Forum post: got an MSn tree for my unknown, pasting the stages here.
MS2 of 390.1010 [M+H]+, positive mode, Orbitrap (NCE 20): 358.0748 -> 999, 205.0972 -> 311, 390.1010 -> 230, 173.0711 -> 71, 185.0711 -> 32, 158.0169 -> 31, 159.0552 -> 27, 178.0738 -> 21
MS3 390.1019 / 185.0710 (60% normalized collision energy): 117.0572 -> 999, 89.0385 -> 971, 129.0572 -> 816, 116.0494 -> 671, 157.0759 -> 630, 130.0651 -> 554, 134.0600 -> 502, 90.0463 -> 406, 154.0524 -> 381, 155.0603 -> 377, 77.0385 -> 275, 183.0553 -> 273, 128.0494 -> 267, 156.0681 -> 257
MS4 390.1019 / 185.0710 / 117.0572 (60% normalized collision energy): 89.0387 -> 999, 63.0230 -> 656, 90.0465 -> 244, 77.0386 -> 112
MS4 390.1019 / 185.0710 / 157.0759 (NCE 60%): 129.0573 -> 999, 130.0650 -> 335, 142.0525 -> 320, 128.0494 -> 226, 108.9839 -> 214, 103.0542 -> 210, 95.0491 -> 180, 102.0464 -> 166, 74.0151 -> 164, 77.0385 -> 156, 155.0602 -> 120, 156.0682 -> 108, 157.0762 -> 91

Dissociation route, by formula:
C19H18ClFN3O3+, minus C8H9ClFNO2 gives C11H9N2O+, minus C3H2NO gives C8H7N+
C19H18ClFN3O3+, minus C8H9ClFNO2 gives C11H9N2O+, minus CO gives C10H9N2+
formula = C19H17ClFN3O3
smiles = COCc1nc2cc(NC3CCN(c4ccc(F)c(Cl)c4)C3=O)ccc2o1
